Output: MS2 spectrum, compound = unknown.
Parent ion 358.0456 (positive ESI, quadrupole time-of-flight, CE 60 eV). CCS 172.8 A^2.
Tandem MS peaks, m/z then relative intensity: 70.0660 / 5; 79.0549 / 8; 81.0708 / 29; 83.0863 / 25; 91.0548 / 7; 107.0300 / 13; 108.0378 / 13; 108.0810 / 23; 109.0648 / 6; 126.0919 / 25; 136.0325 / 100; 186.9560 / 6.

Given [M+H]+, one obtains M = 358.0456 - 1.0073 = 357.0383 Da.
Allowing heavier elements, C15H17BrFNO3 fits at +2.1 ppm (RDBE 7).
Peak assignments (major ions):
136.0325 C8H5FO+, loss of C7H13BrNO2
126.0919 C7H12NO+, loss of C8H6BrFO2
109.0648 C7H9O+, loss of C8H9BrFNO2
108.0810 C7H10N+, loss of C8H8BrFO3
108.0378 C7H5F+, loss of C8H13BrNO3
107.0300 C7H4F+, loss of C8H14BrNO3
91.0548 C7H7+, loss of C8H11BrFNO3; benzyl/tropylium
83.0863 C6H11+, loss of C9H7BrFNO3
81.0708 C6H9+, loss of C9H9BrFNO3
Portions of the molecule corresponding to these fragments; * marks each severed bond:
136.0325 *c1cc2c(cc1F)OCC2*
126.0919 *NC(=O)C1(*)CCCCC1
109.0648 *C(=O)C1(*)CCCCC1
83.0863 *C1(*)CCCCC1
ID: O=C(NC1COc2cc(F)c(Br)cc21)C1(O)CCCCC1  FORMULA: C15H17BrFNO3
